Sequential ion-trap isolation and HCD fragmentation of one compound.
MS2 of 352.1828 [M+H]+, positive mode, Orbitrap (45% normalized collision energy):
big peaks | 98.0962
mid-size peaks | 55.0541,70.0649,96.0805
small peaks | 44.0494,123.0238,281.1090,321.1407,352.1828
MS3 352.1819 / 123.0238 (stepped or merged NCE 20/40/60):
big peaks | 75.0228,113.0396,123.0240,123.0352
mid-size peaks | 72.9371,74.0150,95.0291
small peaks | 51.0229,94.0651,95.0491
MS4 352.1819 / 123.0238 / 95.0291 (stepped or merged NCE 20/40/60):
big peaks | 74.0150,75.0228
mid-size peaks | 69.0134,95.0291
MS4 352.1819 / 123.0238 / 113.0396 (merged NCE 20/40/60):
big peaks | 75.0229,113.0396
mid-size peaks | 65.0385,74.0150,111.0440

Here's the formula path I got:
C21H23FN3O+, minus C14H19N3 gives C7H4FO+, minus CO gives C6H4F+
Question: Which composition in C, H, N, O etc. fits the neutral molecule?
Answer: C21H22FN3O
Question: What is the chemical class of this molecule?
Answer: Indoles
Question: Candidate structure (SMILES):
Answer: CN1CCC(c2c[nH]c3ccc(NC(=O)c4ccc(F)cc4)cc23)CC1
